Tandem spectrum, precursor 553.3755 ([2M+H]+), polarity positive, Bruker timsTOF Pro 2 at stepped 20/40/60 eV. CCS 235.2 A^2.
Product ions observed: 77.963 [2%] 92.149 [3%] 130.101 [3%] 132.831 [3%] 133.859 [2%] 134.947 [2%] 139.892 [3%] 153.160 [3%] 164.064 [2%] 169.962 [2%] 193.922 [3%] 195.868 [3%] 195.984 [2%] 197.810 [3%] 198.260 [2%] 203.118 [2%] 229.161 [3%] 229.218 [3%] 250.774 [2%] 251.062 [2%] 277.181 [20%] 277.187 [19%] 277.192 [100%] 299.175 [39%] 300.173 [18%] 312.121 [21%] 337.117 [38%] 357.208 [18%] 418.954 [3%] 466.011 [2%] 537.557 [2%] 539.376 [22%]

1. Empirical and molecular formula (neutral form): C16H24N2O2
2. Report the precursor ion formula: C32H49N4O4+
3. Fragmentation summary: 277.192 C16H25N2O2+
4. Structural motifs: alcohol; urea; benzene ring
5. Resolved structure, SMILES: CCc1ccc(CNC(=O)NC2CCC(CO)C2)cc1
6. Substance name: 1-[(4-ethylphenyl)methyl]-3-[(1S,3R)-3-(hydroxymethyl)cyclopentyl]urea
